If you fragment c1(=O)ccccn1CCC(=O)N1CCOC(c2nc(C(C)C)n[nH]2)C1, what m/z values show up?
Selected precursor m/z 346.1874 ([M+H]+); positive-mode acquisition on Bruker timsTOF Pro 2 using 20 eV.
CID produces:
96.045, 5.3 C5H6NO+
150.056, 72.8 C8H8NO2+
251.151, 100.0 C12H19N4O2+
346.187, 17.2 C17H24N5O3+
Collision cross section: 174.7
